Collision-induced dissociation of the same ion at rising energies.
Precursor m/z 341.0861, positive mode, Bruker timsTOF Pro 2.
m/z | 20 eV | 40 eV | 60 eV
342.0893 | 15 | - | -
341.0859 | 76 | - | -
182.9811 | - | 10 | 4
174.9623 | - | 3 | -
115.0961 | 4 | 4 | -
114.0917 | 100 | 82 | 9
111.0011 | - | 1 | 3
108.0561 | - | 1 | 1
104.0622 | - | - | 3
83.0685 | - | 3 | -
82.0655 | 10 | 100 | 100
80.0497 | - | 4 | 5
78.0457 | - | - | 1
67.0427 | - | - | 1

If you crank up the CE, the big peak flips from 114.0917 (C6H12NO+) to 82.0655 (C5H8N+).
adduct	[M+H]+
fragments	182.9811 C8H8Br+; 114.0917 C6H12NO+; 82.0655 C5H8N+
formula	C15H21BrN2O2
smiles	COC1CC(C(=O)NCc2cc(Br)ccc2C)N(C)C1
